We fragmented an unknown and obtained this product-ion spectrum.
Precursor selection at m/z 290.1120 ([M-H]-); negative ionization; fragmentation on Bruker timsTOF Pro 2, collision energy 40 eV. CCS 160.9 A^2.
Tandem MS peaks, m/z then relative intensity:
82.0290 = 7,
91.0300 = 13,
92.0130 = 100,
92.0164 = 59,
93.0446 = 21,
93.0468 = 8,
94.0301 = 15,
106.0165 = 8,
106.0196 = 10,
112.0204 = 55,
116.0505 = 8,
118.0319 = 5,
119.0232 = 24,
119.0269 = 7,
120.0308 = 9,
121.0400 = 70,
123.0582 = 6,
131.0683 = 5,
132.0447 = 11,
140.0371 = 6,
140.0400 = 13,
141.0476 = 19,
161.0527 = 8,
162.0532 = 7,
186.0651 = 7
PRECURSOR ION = C12H15F3N3O2-
FRAGMENTS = 121.0400 C6H5N2O-, 119.0232 C6H3N2O-, 92.0130 C5H2NO-
FORMULA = C12H16F3N3O2
RDBE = 5
GROUPS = amide; secondary amine; pyrrolidine; trifluoromethyl
SMILES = C1(C(F)(F)F)CNCC1C(=O)NCc1c(C)noc1C
NAME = (3S,4S)-N-[(3,5-dimethyl-1,2-oxazol-4-yl)methyl]-4-(trifluoromethyl)pyrrolidine-3-carboxamide
